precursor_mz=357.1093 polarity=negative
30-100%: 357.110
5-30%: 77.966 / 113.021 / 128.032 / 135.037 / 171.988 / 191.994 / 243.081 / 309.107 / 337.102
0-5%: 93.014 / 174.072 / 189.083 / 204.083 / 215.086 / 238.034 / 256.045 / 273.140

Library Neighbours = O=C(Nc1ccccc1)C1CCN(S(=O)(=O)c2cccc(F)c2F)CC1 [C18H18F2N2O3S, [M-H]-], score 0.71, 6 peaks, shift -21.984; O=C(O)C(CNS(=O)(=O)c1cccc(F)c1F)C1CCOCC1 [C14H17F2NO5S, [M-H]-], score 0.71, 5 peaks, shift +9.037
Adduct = [M-H]-
Formula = C16H20F2N2O3S
Fragments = 337.102 C16H18FN2O3S-, 309.107 C15H18FN2O2S-, 243.081 C10H15N2O3S-, 238.034 C11H9FNO2S-, 191.994 C6H4F2NO2S-, 171.988 C6H3FNO2S-, 113.021 C6H3F2-, 77.966 NO2S-
Neutral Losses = FH (hydrogen fluoride) to 337.102
Smiles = O=C(NCC1CC1)C1(NS(=O)(=O)c2cccc(F)c2F)CCCC1
Instrument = Bruker timsTOF Pro 2
Collision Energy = stepped 20/40/60 eV
Ccs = 178.0
